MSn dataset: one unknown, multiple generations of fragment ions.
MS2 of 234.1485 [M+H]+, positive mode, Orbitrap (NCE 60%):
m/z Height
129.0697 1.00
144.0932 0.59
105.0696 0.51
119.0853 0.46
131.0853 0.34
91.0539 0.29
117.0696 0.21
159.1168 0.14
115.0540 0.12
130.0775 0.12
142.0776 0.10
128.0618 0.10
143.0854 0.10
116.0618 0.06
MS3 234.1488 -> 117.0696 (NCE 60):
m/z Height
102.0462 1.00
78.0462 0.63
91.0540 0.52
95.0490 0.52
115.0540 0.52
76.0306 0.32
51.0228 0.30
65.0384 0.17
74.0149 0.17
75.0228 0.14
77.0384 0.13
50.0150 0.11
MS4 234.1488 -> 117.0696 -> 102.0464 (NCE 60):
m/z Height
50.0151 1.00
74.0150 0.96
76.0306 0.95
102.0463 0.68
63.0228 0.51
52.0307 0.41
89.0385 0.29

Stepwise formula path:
C14H20NO2+ -(C5H11NO2)-> C9H9+ -(CH3)-> C8H6+
FORMULA	C14H19NO2
SMILES	Cc1cccc(C2CCCN2CC(=O)O)c1C
